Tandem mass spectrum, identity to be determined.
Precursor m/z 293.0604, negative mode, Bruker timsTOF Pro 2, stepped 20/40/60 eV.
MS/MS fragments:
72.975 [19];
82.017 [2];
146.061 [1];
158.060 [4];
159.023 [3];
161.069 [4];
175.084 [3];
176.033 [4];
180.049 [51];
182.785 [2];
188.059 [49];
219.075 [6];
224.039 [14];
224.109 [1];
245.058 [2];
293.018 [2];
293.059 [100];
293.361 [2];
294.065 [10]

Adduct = [M-H]-
Neutral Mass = 294.0674
Formula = C13H14N2O4S
Smiles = O=C(CN1CSCC1=O)NCc1cccc(C(=O)O)c1
